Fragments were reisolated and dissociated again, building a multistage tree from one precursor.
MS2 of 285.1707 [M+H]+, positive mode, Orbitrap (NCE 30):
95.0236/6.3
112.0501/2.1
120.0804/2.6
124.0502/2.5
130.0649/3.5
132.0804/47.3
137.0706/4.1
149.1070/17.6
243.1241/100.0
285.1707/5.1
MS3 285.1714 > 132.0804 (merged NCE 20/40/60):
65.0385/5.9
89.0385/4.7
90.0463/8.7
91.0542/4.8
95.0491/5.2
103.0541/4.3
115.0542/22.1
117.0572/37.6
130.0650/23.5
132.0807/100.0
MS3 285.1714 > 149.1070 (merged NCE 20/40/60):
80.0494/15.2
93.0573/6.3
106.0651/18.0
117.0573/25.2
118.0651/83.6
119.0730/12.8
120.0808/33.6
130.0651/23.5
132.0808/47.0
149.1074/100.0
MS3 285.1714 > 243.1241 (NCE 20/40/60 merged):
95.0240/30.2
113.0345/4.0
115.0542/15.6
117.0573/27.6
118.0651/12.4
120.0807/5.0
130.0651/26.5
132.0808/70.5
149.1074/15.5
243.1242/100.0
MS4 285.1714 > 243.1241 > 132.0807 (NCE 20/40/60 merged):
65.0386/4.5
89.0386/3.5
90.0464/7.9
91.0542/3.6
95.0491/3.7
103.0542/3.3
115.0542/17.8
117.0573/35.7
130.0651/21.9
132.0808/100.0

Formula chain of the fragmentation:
C16H21N4O+ -(C7H11N3O)-> C9H10N+
C16H21N4O+ -(C7H8N2O)-> C9H13N2+
C16H21N4O+ -(C3H6)-> C13H15N4O+ -(C4H5N3O)-> C9H10N+
Formula: C16H20N4O
Smiles: CC(C)n1nccc1C(=O)N1CCCC1c1cccnc1
